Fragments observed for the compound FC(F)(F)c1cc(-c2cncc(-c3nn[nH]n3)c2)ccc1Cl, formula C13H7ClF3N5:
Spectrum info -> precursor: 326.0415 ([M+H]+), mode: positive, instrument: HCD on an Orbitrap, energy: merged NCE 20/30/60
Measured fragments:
weak [≤ 5 %]: [82.0288 / 188.0264 / 202.0466 / 214.0058 / 217.0033 / 257.0214 / 258.0231]
medium [5–30 %]: [222.0527 / 326.0433]
strong [> 30 %]: [283.0249 / 298.0363]
